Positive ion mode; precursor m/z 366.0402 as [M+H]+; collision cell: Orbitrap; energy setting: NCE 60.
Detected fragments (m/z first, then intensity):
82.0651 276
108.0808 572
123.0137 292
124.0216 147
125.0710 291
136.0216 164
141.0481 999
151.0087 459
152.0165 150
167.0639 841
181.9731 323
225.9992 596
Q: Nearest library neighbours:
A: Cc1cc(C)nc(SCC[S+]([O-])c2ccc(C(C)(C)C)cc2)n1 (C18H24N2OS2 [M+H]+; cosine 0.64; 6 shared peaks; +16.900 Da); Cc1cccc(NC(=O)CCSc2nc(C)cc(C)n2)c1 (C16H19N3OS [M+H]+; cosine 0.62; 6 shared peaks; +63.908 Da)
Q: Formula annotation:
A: C15H15N3O2S3
Q: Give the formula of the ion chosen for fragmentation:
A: C15H16N3O2S3+
Q: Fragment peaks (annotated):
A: 225.9992 C9H8NO2S2+, 181.9731 C7H4NOS2+, 167.0639 C8H11N2S+, 141.0481 C6H9N2S+, 136.0216 C7H6NS+, 124.0216 C6H6NS+, 123.0137 C6H5NS+
Q: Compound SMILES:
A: Cc1cc(C)nc(SCCS(=O)(=O)c2nc3ccccc3s2)n1
